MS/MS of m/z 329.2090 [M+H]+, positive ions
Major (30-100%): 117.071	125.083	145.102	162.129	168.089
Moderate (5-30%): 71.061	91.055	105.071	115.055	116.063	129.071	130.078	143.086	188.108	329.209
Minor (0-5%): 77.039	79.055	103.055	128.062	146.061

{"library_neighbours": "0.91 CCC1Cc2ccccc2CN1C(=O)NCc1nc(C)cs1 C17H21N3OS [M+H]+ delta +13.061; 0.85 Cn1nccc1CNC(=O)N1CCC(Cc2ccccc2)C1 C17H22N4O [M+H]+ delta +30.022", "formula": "C17H24N6O", "smiles": "CCC1Cc2ccccc2CN1C(=O)NCc1nnc(N(C)C)[nH]1", "instrument": "Bruker timsTOF Pro 2", "collision_energy": "stepped 20/40/60 eV", "ccs": "184.2"}
